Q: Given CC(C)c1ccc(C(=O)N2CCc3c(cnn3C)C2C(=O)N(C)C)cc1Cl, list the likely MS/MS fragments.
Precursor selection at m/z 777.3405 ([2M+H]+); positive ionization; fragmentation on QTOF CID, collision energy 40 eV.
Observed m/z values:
<peak mz="181.0420" i="4"/> [C10H10ClO+] <peak mz="316.1212" i="100"/> [C17H19ClN3O+] <peak mz="344.1167" i="30"/> [C18H19ClN3O2+]
CCS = 282.4
